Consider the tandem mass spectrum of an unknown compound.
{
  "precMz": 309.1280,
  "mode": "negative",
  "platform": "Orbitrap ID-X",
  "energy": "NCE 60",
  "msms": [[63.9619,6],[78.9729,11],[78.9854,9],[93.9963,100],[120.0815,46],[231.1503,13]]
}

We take [M-H]-, so the intact neutral weighs 309.1280 + 1.0073 = 310.1353 Da.
Of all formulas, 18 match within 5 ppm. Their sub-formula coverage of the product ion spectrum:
C13H16F2N6O -0.3 ppm, 25%
C15H22N2O3S +0.5 ppm, 100%
C12H23FN2O4S -3.2 ppm, 100%
C16H15FN6 +3.4 ppm, 25%
C9H23N6O2PS +3.9 ppm, 100%
Tie-break: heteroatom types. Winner C15H22N2O3S (+0.5 ppm, RDBE 6); runner-up C12H23FN2O4S needs more element kinds.
Diagnostic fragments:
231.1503 C14H19N2O-, loss of CH2O2S
120.0815 C8H10N-, loss of C7H11NO3S
93.9963 CH4NO2S-, loss of C14H17NO
78.9854 CH3O2S-, loss of C14H18N2O
78.9729 HNO2S-, loss of C15H20NO
63.9619 O2S-, loss of C15H21N2O
Suggested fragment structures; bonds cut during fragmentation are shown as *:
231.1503 *N1CCC(C(=O)Nc2cc(C)cc(C)c2)CC1
120.0815 *Nc1cc(C)cc(C)c1
93.9963 *N(*)S(C)(=O)=O
78.9854 *S(C)(=O)=O
Our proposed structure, Cc1cc(C)cc(NC(=O)C2CCN(S(C)(=O)=O)CC2)c1, matches the formula C15H22N2O3S.
Isomeric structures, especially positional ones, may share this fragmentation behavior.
